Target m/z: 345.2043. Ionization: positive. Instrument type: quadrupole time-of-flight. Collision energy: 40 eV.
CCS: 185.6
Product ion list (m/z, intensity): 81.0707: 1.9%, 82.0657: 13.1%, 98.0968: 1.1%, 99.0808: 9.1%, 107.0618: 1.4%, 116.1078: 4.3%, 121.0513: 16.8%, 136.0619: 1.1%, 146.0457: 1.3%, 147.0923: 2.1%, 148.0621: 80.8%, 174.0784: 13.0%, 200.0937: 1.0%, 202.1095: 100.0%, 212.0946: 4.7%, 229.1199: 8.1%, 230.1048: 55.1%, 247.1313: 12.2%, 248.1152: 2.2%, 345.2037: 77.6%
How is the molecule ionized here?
[M+H]+
Candidate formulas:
C16H28F4O3 (-1.3 ppm), C17H24N6O2 (+2.8 ppm), C17H32N2OS2 (+4.1 ppm), C21H28O4 (-5.0 ppm), C10H29FN8S2 (+8.6 ppm); 38 CHNOPSFCl formulas within 10 ppm
What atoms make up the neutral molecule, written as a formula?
C17H24N6O2
Annotation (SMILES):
CC(NC(=O)C1CCN(c2ccc3nncn3n2)CC1)C1CCCO1
